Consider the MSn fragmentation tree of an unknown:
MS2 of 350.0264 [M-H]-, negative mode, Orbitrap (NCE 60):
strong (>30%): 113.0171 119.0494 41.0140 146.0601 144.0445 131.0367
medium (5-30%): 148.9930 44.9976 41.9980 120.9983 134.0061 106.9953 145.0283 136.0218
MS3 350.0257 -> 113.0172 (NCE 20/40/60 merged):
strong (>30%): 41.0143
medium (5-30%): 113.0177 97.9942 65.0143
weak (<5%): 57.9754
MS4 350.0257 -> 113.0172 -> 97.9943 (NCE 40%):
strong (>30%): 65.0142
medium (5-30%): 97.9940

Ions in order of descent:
C14H12N3O4S2- -(C10H7NO4S)-> C4H5N2S- -(CH3)-> C3H2N2S-
Formula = C14H13N3O4S2
Class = Organoheterocyclic compounds / Benzothiazines
Name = meloxicam
Smiles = c1cccc2c1S(=O)(=O)N(C)C(C(=O)Nc1ncc(C)s1)=C2O
